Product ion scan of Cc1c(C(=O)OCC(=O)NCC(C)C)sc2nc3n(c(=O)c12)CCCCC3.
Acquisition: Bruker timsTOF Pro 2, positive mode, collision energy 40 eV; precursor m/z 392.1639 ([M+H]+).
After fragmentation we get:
392.164 (74, C19H26N3O4S+), 281.078 (71), 279.080 (999, C13H15N2O3S+), 261.069 (127, C13H13N2O2S+)
